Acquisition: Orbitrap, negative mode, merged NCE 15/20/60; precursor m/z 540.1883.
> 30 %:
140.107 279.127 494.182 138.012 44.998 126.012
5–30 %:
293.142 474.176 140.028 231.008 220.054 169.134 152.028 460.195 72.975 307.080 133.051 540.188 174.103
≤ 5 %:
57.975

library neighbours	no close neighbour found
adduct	[M+HCOO]-
candidate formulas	C20H34F5NO3S2 (+0.1 ppm), C23H28F3N5O2S (-3.0 ppm), C19H34ClN5O6S (-3.5 ppm), C26H24F3N5O2 (+3.8 ppm), C17H28ClF2N9O4 (-4.0 ppm); 141 CHNOPSFCl formulas within 5 ppm
formula	C23H28F3N5O2S
groups	amide; thioether; benzene ring; piperidine; trifluoromethyl
smiles	CCCNC(=O)C1CCCN(c2ccc(SCC(=O)NCc3ccc(C(F)(F)F)cc3)nn2)C1
